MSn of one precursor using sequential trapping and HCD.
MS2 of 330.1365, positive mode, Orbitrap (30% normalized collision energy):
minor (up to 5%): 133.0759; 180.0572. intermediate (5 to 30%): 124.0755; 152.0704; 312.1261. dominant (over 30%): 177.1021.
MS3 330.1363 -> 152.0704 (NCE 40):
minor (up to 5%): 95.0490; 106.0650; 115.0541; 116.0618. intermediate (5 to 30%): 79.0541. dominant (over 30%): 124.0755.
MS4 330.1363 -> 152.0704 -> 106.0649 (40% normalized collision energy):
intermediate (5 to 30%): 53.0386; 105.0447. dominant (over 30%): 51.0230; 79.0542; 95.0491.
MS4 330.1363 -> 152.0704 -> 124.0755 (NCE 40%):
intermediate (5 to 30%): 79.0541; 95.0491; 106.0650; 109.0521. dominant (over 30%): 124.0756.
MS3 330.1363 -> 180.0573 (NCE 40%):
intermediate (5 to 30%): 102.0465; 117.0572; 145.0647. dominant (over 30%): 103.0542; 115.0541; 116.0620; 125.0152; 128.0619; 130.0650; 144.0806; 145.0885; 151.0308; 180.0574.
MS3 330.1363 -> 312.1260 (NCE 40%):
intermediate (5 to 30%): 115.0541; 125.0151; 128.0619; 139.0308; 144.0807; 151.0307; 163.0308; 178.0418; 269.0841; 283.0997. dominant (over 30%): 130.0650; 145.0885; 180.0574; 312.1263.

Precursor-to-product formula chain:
C18H21ClN3O+ -(C8H10N2O)-> C10H11ClN+
C18H21ClN3O+ -(H2O)-> C18H19ClN3+
Which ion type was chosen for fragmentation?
[M+H]+
What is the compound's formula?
C18H20ClN3O
Which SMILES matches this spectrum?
CCc1ccnc(C(=O)N2CCNC(c3ccc(Cl)cc3)C2)c1
